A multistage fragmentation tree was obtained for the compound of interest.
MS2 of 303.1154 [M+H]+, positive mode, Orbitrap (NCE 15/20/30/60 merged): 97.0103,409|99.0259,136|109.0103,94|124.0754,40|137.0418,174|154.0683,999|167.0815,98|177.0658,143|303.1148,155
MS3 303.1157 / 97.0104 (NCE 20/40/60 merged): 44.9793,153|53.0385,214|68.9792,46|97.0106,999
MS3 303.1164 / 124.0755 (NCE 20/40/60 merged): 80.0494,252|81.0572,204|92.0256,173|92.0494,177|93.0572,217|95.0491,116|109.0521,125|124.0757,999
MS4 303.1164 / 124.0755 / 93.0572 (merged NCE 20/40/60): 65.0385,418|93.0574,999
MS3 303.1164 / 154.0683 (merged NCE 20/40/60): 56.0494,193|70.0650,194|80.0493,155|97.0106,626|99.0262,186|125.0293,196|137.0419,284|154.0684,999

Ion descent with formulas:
C16H19N2O2S+, minus C11H14N2O2 gives C5H5S+
C16H19N2O2S+, minus C9H9NOS gives C7H10NO+, minus CH3O gives C6H7N+
C16H19N2O2S+, minus C8H7NO2 gives C8H12NS+
1. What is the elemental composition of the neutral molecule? C16H18N2O2S
2. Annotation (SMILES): COc1cccc(NC(=O)NCC2(c3cccs3)CC2)c1
